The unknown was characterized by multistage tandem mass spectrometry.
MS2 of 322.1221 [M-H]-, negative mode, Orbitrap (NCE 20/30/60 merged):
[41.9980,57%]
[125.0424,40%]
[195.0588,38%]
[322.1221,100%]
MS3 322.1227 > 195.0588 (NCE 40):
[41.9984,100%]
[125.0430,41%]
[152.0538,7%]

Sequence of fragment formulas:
C15H20N3O3S- -(C6H9NO2)-> C9H11N2OS-
Give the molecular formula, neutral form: C15H21N3O3S
Output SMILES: NC(=O)C1(O)CCN(C(=O)c2scnc2C2CCCC2)CC1
